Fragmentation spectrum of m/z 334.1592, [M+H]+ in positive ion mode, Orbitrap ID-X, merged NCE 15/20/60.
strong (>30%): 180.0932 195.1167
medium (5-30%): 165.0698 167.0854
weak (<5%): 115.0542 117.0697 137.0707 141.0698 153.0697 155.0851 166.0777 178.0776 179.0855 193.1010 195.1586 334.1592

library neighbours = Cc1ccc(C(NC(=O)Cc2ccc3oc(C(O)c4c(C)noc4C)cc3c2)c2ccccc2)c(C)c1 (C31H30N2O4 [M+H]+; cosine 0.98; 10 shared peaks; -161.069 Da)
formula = C22H20FNO
fragments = 195.1167 C15H15+, 180.0932 C14H12+, 179.0855 C14H11+
groups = amide; benzene ring; aryl fluoride
smiles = Cc1ccc(C)cc1C(NC(=O)c1ccc(F)cc1)c1ccccc1
